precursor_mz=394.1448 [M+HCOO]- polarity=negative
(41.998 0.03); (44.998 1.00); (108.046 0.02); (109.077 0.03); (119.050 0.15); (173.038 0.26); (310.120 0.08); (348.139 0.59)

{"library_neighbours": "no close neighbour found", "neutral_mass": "349.1460", "formula": "C17H23N3O3S", "smiles": "Cc1nn(C)c(C)c1S(=O)(=O)N1CCC(c2ccc(O)cc2)CC1", "instrument": "Orbitrap ID-X, MSn scans merged into one pseudo-MS2", "collision_energy": "merged NCE 15/20/40/60"}
